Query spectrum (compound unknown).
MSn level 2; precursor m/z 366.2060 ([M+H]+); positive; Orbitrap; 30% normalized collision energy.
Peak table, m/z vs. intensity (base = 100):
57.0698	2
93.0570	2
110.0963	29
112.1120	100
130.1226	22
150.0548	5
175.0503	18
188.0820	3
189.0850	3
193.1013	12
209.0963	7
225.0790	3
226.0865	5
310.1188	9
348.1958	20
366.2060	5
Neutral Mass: 365.1991
Precursor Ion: C23H28NO3+
Fragments: 348.1958 C23H26NO2+; 226.0865 C14H12NO2+; 209.0963 C15H13O+; 193.1013 C15H13+; 150.0548 C8H8NO2+; 130.1226 C7H16NO+; 112.1120 C7H14N+; 110.0963 C7H12N+
Neutral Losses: H2O (water) to 348.1958
Diagnostic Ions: 57.0698 = butyl cation
Formula: C23H27NO3
Rdbe: 11
Groups: ester; alcohol; tertiary amine; benzene ring; piperidine
Smiles: CN1CCCCC1COC(=O)C1(O)c2ccccc2CCc2ccccc21
Name: (1-methyl-2-piperidinyl)methyl 5-hydroxy-10,11-dihydro-5H-dibenzo[a,d]cycloheptene-5-carboxylate
